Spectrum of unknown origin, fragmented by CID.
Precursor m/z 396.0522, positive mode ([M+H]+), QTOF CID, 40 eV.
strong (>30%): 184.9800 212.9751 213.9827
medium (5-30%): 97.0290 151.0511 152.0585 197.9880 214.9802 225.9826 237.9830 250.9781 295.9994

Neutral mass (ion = [M+H]+): 396.0522 - 1.0073 = 395.0449 Da.
Candidate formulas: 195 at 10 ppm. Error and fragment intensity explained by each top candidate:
C17H10F4N3O2P +0.6 ppm, 100%
C14H14N5O5PS -1.0 ppm, 100%
C12H8F2N9O3P -1.7 ppm, 100%
C17H15Cl2N3O4 +2.4 ppm, 100%
Equal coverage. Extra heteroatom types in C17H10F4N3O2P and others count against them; C17H15Cl2N3O4 stands (+2.4 ppm, RDBE 11).
Main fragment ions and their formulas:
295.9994 C12H8Cl2N3O2+, loss of C5H8O2
225.9826 C10H6Cl2NO+, loss of C7H10N2O3
213.9827 C9H6Cl2NO+, loss of C8H10N2O3
197.9880 C9H6Cl2N+, loss of C8H10N2O4
151.0511 C7H7N2O2+, loss of C10H9Cl2NO2
Output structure COC1(c2nnc(COc3cnc4c(Cl)c(Cl)ccc4c3)o2)CCOC1, formula C17H15Cl2N3O4.
